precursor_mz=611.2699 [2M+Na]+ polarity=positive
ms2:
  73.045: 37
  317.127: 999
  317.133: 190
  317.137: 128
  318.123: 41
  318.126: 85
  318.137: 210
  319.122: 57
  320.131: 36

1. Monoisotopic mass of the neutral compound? 294.1402
2. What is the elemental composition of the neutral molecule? C15H22N2O2S
3. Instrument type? Bruker timsTOF Pro 2
4. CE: 40 eV
5. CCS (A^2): 235.6
